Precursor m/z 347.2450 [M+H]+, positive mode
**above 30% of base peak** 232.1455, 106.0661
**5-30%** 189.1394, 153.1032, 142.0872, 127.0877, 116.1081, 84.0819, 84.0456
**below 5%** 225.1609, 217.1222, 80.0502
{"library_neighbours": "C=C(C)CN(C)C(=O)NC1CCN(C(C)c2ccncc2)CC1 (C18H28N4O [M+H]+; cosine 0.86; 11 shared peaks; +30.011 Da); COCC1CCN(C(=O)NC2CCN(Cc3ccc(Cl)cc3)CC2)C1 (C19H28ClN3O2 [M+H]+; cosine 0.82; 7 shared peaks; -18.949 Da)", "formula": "C19H30N4O2", "smiles": "CC1CN(C(=O)NC2CCN(C(C)c3ccncc3)CC2)C(C)CO1", "instrument": "Bruker timsTOF Pro 2", "collision_energy": "40 eV", "ccs": "187.6"}
